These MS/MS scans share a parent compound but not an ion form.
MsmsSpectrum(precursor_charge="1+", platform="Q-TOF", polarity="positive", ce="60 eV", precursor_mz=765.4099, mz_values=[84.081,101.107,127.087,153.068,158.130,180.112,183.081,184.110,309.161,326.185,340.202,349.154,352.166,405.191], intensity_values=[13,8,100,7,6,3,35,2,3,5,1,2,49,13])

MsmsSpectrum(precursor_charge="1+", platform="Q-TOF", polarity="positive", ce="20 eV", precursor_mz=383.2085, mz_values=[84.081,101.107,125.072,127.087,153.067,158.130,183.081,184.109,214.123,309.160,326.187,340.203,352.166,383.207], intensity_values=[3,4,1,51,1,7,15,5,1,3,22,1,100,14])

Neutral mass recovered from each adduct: 382.2013 from 765.4099 as [2M+H]+; 382.2012 from 383.2085 as [M+H]+.
FORMULA: C21H26N4O3
FRAGMENTS: from the [M+H]+ precursor, 352.166 C20H22N3O3+; 326.187 C19H24N3O2+; 183.081 C13H11O+; 158.130 C7H16N3O+; 127.087 C6H11N2O+
SMILES: CNC(=O)NC1CCN(C(=O)NCc2cccc(Oc3ccccc3)c2)CC1
NAME: 4-[(methylcarbamoyl)amino]-N-[(3-phenoxyphenyl)methyl]piperidine-1-carboxamide
